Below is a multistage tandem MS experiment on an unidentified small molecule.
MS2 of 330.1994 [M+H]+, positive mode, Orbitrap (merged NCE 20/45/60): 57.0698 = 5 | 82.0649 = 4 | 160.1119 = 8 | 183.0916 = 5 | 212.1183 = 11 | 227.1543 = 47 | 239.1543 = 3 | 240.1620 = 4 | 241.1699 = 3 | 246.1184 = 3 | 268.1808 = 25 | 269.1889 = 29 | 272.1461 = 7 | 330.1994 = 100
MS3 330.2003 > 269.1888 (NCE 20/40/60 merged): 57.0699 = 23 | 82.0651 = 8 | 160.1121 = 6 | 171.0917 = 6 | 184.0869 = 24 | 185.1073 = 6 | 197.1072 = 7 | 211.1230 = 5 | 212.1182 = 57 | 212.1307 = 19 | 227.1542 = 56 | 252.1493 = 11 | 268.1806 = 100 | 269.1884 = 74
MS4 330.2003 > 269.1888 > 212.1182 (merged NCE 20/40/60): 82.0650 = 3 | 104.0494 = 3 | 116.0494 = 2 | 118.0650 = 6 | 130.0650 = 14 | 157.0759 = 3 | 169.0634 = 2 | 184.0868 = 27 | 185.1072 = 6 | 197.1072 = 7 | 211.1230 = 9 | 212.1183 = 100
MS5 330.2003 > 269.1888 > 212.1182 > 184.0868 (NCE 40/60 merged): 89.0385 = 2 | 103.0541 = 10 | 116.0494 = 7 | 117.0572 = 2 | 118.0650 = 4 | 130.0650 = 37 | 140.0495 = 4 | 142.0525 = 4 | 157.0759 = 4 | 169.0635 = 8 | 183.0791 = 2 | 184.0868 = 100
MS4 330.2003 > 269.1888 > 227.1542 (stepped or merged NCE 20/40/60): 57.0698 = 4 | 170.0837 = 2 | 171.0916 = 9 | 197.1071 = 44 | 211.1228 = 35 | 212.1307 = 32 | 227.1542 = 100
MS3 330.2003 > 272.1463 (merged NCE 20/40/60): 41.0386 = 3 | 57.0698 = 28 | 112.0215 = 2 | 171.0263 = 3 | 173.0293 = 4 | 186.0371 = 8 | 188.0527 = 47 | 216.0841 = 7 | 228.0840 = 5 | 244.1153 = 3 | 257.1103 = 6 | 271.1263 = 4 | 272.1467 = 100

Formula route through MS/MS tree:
C19H28N3S+ -(C2H5S)-> C17H23N3+ -(C4H9)-> C13H14N3+ -(C2H4)-> C11H10N3+
C19H28N3S+ -(C2H5S)-> C17H23N3+ -(C2H4N)-> C15H19N2+
C19H28N3S+ -(C2H6N2)-> C17H22NS+
1. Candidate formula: C19H27N3S
2. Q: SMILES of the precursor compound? CCSC1=NC2(CCNCC2)N=C1c1ccc(C(C)(C)C)cc1
